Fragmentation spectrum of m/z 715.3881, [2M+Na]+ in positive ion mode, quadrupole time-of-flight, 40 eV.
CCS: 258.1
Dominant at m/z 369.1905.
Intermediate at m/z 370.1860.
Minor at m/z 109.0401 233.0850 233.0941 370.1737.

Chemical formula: C18H26N4O3. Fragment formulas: 369.1905 C18H26N4NaO3+, 109.0401 C5H5N2O+. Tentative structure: COc1cccc(OCCNC(=O)NC(C)c2c(C)nn(C)c2C)c1.
